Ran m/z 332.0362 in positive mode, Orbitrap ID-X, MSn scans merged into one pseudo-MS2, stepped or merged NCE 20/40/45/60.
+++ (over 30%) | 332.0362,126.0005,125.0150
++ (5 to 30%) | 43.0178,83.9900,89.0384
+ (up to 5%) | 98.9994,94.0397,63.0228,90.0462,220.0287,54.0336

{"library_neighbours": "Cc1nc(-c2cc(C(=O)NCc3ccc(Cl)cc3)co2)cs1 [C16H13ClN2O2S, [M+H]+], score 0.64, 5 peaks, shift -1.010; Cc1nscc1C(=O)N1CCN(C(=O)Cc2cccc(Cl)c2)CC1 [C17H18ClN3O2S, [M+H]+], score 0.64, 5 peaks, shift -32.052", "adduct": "[M+H]+", "formula": "C14H10ClN5OS", "fragments": "125.0150 C7H6Cl+, 90.0462 C7H6+, 89.0384 C7H5+", "smiles": "Cc1cc(-c2nn3c(Cc4ccc(Cl)cc4)nnc3s2)no1"}
